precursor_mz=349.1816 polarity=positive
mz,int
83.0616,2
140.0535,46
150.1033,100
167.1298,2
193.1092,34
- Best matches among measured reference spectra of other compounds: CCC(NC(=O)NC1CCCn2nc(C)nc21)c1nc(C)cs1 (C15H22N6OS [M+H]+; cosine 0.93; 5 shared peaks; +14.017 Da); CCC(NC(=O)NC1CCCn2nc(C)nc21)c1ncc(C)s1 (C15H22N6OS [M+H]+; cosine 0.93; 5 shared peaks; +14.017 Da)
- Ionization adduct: [M+H]+
- What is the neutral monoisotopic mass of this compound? 348.1732
- Elemental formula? C16H24N6OS
- Label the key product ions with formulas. 193.1092 C9H13N4O+, 150.1033 C8H12N3+, 140.0535 C7H10NS+
- Identify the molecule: 3-{2-ethyl-5H,6H,7H,8H-[1,2,4]triazolo[1,5-a]pyridin-8-yl}-1-[1-(5-methyl-1,3-thiazol-2-yl)propyl]urea
- SMILES: CCc1nc2n(n1)CCCC2NC(=O)NC(CC)c1ncc(C)s1
- Which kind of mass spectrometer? Bruker timsTOF Pro 2
- Which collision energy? 40 eV
- Collision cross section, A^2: 184.9
